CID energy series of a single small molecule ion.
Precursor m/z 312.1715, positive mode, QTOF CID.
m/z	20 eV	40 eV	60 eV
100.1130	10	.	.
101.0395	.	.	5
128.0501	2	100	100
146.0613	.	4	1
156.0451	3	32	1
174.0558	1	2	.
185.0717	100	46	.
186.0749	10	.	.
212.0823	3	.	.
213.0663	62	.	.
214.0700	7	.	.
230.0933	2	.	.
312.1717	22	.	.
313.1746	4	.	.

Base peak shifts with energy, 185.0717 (C11H9N2O+) first, then 128.0501 (C9H6N+) at the top of the ramp.
- Which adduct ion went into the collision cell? [M+H]+
- Give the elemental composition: C18H21N3O2
- Resolved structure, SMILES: O=C(CNC(=O)c1ccc2ccccc2n1)NC1CCCCC1
